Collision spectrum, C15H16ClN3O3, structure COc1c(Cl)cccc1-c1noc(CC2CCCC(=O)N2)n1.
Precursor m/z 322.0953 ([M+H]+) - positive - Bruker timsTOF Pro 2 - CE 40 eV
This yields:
{"mass": [98.0607,154.0063,183.0328,156.0218,168.0092,70.0663,120.0451,121.0527,141.0111,129.0111,168.0221,118.0298], "height": [999,419,295,229,142,92,85,54,48,39,38,32]}
